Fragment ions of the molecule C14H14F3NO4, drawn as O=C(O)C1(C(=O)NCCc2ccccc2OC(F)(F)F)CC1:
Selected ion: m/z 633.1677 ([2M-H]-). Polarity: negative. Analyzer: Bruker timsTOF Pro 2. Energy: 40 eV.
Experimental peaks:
84.046, 14 "C4H6NO-"
84.991, 9 "CF3O-"
316.080, 100 "C14H13F3NO4-"
CCS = 236.3
